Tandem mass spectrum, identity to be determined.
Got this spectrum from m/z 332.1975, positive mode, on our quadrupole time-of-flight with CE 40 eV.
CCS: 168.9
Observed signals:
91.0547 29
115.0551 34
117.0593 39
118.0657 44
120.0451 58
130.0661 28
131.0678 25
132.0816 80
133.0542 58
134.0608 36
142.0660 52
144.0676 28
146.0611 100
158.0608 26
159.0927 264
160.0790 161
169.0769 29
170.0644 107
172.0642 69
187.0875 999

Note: [M+H]+ assumed; M = 332.1975 - 1.0073 = 331.1902 Da.
Formula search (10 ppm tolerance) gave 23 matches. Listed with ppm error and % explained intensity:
C9H27FN7O3P +1.6 ppm, 72%
C18H25N3O3 +1.9 ppm, 82%
C14H29F3NO2P +4.3 ppm, 51%
Formula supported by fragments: C18H25N3O3, +1.9 ppm, RDBE 8.
Interpretation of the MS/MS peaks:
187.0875 C11H11N2O+, loss of C7H15NO2
172.0642 C10H8N2O+, loss of C8H18NO2
159.0927 C10H11N2+, loss of C8H15NO3
142.0660 C10H8N+, loss of C8H18N2O3
Each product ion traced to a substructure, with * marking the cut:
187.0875 *Cc1ccnn1-c1ccccc1OC
172.0642 *c1ccnn1-c1ccccc1OC
159.0927 *Cc1ccnn1-c1ccccc1*
Output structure COCC1CC(OC)CN1Cc1ccnn1-c1ccccc1OC, formula C18H25N3O3.
